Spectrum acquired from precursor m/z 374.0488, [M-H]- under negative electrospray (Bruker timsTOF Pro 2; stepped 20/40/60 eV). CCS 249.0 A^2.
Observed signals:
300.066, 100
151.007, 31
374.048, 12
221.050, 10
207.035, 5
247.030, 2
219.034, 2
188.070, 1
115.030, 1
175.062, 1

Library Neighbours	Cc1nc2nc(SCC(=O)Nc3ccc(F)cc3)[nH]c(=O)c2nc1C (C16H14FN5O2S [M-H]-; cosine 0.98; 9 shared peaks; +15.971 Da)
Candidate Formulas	C9H19ClF4N3O2PS (+0.1 ppm), C16H14ClN5O2S (+1.1 ppm), C12H19ClFNO7S (+1.6 ppm); 155 CHNOPSFCl formulas within 10 ppm
Formula	C16H14ClN5O2S
Smiles	Cc1nc2nc(SCC(=O)Nc3ccc(Cl)cc3)[nH]c(=O)c2nc1C
